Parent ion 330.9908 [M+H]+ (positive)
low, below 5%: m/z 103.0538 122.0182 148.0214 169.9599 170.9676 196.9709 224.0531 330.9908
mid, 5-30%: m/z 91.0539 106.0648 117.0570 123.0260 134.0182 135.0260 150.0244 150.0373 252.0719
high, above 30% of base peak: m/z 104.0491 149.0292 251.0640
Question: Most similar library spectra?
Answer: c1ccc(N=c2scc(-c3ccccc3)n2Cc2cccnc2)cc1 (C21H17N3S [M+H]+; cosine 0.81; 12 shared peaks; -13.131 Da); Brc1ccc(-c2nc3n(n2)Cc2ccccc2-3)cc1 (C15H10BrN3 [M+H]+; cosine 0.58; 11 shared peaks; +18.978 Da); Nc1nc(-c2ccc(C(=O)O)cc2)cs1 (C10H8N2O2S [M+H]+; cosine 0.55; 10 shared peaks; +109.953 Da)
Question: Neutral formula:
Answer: C15H11BrN2S
Question: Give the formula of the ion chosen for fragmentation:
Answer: C15H12BrN2S+
Question: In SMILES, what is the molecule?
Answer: Brc1ccc(Nc2nc(-c3ccccc3)cs2)cc1
Question: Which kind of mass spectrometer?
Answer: Orbitrap ID-X
Question: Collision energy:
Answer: 60% (normalized)
